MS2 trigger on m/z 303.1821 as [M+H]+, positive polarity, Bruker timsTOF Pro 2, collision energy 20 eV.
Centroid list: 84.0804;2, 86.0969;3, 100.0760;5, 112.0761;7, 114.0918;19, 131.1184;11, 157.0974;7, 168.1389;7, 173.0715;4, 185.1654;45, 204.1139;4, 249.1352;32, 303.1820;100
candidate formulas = C16H22N4O2 (+1.8 ppm), C14H27N2O3P (-3.7 ppm), C11H23ClN8 (+4.6 ppm), C13H26N4O2S (-9.3 ppm), C14H21F3N4 (+9.9 ppm); 16 CHNOPSFCl formulas within 10 ppm
formula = C16H22N4O2
fragments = 249.1352 C12H17N4O2+, 185.1654 C10H21N2O+, 114.0918 C6H12NO+
smiles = CN1CCOC(CN(CC2CC2)C(=O)c2cc(C#N)c[nH]2)C1
